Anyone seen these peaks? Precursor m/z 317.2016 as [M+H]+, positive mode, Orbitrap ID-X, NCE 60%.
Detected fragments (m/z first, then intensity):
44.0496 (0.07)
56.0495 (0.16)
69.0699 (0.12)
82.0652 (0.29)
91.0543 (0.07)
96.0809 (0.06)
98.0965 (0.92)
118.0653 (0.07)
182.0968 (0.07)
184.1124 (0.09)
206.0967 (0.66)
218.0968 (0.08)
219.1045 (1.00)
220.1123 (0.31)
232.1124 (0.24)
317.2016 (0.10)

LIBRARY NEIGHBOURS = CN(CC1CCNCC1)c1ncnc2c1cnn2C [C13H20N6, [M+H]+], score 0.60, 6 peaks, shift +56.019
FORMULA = C22H24N2
NAME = Pipequaline
SMILES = c1ccc(-c2cc(CCC3CCNCC3)c3ccccc3n2)cc1
